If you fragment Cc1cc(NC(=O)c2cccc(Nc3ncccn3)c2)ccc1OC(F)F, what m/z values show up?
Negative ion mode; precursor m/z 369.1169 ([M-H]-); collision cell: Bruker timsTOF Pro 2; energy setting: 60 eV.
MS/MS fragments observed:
92.051: 22% = C6H6N-; 94.041: 23% = C4H4N3-; 117.046: 4% = C7H5N2-; 120.045: 20% = C7H6NO-; 130.029: 5% = C8H4NO-; 132.045: 6% = C8H6NO-; 148.040: 100% = C8H6NO2-; 158.026: 10% = C9H4NO2-; 168.058: 5%; 169.064: 21%; 170.072: 7% = C10H8N3-
